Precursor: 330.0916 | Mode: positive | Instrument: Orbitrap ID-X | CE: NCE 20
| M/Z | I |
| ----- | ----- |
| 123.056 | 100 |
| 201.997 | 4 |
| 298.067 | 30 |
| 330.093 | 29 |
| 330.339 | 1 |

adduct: [M+H]+
candidate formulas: C10H21Cl2N5OS (-0.2 ppm), C16H15N3O3S (+2.8 ppm), C13H14ClF2N5O (-3.6 ppm); 34 CHNOPSFCl formulas within 5 ppm
formula: C16H15N3O3S
fragments: 298.067 C15H12N3O2S+, 201.997 C10H4NO2S+, 123.056 C6H7N2O+
smiles: COC(=O)c1sc2ccccc2c1NC(=O)c1c(C)cnn1C
